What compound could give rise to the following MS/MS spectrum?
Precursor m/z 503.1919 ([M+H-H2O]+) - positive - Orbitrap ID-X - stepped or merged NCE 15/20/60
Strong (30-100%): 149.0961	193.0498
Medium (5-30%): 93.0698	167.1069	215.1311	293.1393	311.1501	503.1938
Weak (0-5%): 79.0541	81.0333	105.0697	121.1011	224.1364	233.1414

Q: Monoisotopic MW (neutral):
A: 520.1945
Q: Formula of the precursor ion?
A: C26H31O10+
Q: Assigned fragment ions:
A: 311.1501 C16H23O6+; 193.0498 C10H9O4+; 149.0961 C10H13O+
Q: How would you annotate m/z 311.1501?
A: C16H23O6+
Q: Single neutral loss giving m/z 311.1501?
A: C10H8O4
Q: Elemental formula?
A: C26H32O11
Q: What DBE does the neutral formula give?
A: 11
Q: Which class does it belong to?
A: Lipids and lipid-like molecules / Saccharolipids
Q: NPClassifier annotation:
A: Polyketides > Chromanes > Chromones
Q: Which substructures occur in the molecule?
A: ester, phenol, alcohol, glycoside, benzene ring
Q: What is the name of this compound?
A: cypellocarpin C
Q: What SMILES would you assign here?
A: c1(C)cc(=O)c2c(O)cc(OC3OC(COC(=O)C4=CCC(C(C)(C)O)CC4)C(O)C(O)C3O)cc2o1
